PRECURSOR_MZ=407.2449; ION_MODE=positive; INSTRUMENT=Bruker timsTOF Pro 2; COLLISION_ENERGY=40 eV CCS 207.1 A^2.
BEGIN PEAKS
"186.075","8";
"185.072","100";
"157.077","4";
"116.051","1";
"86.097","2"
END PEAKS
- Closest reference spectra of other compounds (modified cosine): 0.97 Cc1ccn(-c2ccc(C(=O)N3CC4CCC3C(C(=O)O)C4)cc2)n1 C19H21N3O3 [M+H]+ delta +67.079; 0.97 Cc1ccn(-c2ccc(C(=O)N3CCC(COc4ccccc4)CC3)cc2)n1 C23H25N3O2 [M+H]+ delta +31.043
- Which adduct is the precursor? [M+H]+
- State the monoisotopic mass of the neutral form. 406.2369
- Which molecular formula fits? C24H30N4O2
- Peak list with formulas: 185.072 C11H9N2O+, 157.077 C10H9N2+
- Predicted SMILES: Cc1ccn(-c2ccc(C(=O)N3CCC4(CC3)CC4C(=O)N3CCCCC3)cc2)n1
